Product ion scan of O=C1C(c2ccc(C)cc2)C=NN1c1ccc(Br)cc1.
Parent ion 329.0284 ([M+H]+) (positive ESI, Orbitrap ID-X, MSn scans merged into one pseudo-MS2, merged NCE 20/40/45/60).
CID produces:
peak	Ion m/z	RelativeIntensity
1	51.0229	51
2	77.0385	163
3	89.0385	241
4	90.0463	174
5	95.0490	108
6	103.0541	341
7	105.0697	184
8	117.0572	548
9	130.0650	450
10	131.0729	47
11	132.0807	412
12	158.0599	999
13	169.9600	81
14	179.0729	68
15	193.0886	95
16	194.0964	443
17	204.0808	47
18	223.0991	47
19	250.1099	70
20	329.0285	668
